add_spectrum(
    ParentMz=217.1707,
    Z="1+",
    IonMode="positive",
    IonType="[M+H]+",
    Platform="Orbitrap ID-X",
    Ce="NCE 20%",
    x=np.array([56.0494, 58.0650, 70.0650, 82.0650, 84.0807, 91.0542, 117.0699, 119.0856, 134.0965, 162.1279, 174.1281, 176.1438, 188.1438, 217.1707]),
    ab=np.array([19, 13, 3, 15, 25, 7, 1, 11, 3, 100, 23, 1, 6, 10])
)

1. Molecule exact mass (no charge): 216.1626
2. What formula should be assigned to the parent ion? C14H21N2+
3. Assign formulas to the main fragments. 174.1281 C12H16N+; 162.1279 C11H16N+; 119.0856 C9H11+; 91.0542 C7H7+; 84.0807 C5H10N+; 82.0650 C5H8N+; 58.0650 C3H8N+; 56.0494 C3H6N+
4. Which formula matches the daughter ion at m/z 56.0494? C3H6N+
5. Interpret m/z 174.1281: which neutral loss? C2H5N
6. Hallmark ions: 91.0542 = benzyl/tropylium, 84.0807 = tetrahydropyridinium (piperidine type)
7. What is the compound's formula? C14H20N2
8. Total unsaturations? 6
9. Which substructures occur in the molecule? secondary amine; benzene ring; piperidine
10. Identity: GSK-LSD1
11. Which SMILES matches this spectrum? c1ccc(C2CC2NC2CCNCC2)cc1
